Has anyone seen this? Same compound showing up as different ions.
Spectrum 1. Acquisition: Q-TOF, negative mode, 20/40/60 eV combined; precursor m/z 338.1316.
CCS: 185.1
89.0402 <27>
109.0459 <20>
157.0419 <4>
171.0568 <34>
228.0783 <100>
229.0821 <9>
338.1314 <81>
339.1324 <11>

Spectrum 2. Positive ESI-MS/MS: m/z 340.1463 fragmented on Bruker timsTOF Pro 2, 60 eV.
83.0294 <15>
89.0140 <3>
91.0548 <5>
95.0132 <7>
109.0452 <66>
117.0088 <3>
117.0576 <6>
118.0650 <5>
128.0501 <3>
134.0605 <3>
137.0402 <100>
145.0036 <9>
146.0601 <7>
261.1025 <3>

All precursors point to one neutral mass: 339.1389 from 338.1316 as [M-H]-; 339.1390 from 340.1463 as [M+H]+.
{"formula": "C19H18FN3O2", "fragments": "from the [M-H]- precursor, 228.0783 C12H10N3O2-, 171.0568 C10H7N2O-, 109.0459 C7H6F-, 89.0402 C7H5-", "smiles": "CNC(=O)Cn1ccc2ccc(NC(=O)c3cc(C)ccc3F)cc21"}
